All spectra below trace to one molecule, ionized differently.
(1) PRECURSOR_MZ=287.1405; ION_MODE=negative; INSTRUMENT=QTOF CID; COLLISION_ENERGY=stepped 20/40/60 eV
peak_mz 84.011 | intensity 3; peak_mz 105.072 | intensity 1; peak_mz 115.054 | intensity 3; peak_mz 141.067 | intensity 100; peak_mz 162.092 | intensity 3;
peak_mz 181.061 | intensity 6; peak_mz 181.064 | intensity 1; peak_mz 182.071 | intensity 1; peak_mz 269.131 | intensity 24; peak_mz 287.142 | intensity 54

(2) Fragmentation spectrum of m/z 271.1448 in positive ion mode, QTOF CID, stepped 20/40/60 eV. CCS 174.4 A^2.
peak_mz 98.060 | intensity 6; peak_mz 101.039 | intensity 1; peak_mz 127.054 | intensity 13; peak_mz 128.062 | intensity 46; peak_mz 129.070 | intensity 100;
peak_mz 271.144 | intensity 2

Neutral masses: 288.1478 from 287.1405 as [M-H]-; 288.1481 from 271.1448 as [M+H-H2O]+.
Which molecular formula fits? C16H20N2O3
Label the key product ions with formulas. from the [M-H]- precursor, 269.131 C16H17N2O2-; 181.061 C8H9N2O3-; 141.067 C6H9N2O2-; 115.054 C9H7-
What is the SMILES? CN1C(=O)CCC1C(=O)NCC1(O)Cc2ccccc2C1
